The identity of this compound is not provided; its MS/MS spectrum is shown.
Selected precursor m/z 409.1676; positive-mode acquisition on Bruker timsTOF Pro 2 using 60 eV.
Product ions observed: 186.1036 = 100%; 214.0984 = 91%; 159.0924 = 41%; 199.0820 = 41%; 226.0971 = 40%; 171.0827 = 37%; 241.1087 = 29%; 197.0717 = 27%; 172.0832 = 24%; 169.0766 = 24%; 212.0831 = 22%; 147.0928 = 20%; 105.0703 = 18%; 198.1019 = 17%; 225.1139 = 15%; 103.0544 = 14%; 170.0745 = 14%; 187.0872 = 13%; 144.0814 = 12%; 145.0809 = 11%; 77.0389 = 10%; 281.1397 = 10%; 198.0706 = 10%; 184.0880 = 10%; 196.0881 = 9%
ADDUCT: [M+H]+
NEUTRAL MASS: 408.1598
PRECURSOR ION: C22H22FN4O3+
FRAGMENTS: 281.1397 C16H17N4O+, 241.1087 C13H13N4O+, 225.1139 C13H13N4+, 171.0827 C9H12FO2+, 105.0703 C8H9+, 103.0544 C8H7+, 77.0389 C6H5+
DIAGNOSTIC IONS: 77.0389 = phenyl
FORMULA: C22H21FN4O3
RDBE: 14
GROUPS: alcohol, benzene ring, pyrazole, pyrimidine, aryl fluoride
SMILES: c1ccc(OCC(O)Cn2cnc3c(cnn3-c3cc(C)cc(C)c3)c2=O)c(F)c1
